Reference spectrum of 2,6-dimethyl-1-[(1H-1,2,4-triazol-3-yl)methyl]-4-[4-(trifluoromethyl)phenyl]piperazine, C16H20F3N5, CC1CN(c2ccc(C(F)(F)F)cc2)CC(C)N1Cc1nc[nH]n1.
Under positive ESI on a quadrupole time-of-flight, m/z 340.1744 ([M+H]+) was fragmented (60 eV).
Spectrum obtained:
82.0403 142 C3H4N3+
118.0654 133 C8H8N+
145.0263 206 C7H4F3+
172.0371 224 C8H5F3N+
174.0529 135 C8H7F3N+
186.0529 189 C9H7F3N+
188.0686 999 C9H9F3N+
213.0655 157 C10H8F3N2+
214.0846 134 C11H11F3N+
241.0950 893 C12H12F3N2+
256.1186 355 C13H15F3N2+
CCS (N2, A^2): 181.5
